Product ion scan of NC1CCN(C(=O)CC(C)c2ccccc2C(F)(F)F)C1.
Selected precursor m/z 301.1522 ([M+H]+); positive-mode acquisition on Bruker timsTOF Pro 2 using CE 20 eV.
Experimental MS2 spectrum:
87.0926|0.05; 173.0582|0.04; 187.0739|0.02; 213.1032|0.10; 241.1342|0.07
261.1408|0.06; 281.1471|1.00; 301.1528|0.30
